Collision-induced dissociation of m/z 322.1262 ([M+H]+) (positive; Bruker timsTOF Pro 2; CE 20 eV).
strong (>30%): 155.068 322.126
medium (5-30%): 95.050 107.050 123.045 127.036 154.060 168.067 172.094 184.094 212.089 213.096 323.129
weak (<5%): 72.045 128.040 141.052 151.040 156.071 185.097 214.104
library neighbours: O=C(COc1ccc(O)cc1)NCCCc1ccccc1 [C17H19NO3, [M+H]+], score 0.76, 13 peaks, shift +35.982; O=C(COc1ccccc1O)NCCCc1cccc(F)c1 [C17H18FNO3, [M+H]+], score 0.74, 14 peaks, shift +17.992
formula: C17H17F2NO3
precursor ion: C17H18F2NO3+
smiles: C(=O)(COc1ccccc1O)NCC(C)c1ccc(F)cc1F
name: N-[2-(2,4-difluorophenyl)propyl]-2-(2-hydroxyphenoxy)acetamide
